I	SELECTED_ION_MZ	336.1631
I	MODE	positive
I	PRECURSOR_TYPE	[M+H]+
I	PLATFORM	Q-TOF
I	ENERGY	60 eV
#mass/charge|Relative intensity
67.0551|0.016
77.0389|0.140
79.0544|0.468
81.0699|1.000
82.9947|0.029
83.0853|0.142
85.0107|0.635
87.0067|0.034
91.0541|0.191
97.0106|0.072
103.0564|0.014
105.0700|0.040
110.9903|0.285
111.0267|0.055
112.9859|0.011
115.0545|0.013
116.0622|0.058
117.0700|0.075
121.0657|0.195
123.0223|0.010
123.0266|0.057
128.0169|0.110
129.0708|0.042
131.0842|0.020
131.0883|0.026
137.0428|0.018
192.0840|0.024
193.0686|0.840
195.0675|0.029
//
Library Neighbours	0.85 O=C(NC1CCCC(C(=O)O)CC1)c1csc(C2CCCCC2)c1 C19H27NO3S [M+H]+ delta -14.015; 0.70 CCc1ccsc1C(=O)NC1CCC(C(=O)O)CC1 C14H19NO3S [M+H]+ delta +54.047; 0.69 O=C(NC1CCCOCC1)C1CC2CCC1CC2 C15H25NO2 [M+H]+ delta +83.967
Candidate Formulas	C18H25NO3S (+0.9 ppm), C18H23ClFN3 (-1.9 ppm), C12H26N5O2PS (+4.0 ppm), C14H27ClN3O2P (+8.6 ppm), C15H29NO3S2 (-9.1 ppm); 37 CHNOPSFCl formulas within 10 ppm
Formula	C18H25NO3S
Fragments	193.0686 C11H13OS+; 110.9903 C5H3OS+; 91.0541 C7H7+; 85.0107 C4H5S+; 83.0853 C6H11+; 81.0699 C6H9+; 79.0544 C6H7+; 77.0389 C6H5+
Rdbe	7
Smiles	O=C(NC1CCC(C(=O)O)CC1)c1csc(C2CCCCC2)c1
Name	4-(5-cyclohexylthiophene-3-amido)cyclohexane-1-carboxylic acid
